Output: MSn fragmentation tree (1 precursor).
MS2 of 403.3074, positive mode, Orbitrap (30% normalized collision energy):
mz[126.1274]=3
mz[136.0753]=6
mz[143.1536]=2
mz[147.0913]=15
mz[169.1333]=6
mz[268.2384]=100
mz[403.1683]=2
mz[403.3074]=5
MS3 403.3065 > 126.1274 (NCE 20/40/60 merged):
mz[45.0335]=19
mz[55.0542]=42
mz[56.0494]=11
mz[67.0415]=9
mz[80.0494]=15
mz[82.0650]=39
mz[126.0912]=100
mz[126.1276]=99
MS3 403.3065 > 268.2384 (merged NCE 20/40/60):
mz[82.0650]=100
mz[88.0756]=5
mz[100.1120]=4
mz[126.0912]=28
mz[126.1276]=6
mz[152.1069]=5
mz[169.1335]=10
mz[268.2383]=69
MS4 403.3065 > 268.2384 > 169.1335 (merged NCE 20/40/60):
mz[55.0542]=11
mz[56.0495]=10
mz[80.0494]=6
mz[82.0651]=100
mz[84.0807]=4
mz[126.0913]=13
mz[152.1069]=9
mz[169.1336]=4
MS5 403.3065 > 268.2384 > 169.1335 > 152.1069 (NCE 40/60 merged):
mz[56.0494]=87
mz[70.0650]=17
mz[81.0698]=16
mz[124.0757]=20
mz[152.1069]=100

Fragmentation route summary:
C23H39N4O2+ -(C15H23N3O2)-> C8H16N+
C23H39N4O2+ -(C8H9NO)-> C15H30N3O+ -(C6H13N)-> C9H17N2O+ -(H3N)-> C9H14NO+
{"adduct": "[M+H]+", "formula": "C23H38N4O2", "smiles": "Cc1[nH]c(C(=O)N2CCC(CC(=O)NCCN3CCCCCC3)CC2)c(C)c1C"}
